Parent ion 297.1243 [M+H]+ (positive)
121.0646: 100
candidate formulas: C12H19F3N2OS (0.0 ppm), C10H16N8OS (+0.8 ppm), C8H18FN6O3P (+2.8 ppm), C17H16N2O3 (+3.1 ppm); 15 CHNOPSFCl formulas within 5 ppm
formula: C17H16N2O3
fragments: 121.0646 C8H9O+
class: Indolecarboxylic acids and derivatives
smiles: COc1ccc(Cn2ccc3ccc(C(=O)NO)cc32)cc1
instrument: Orbitrap ID-X
collision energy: 30% (normalized)
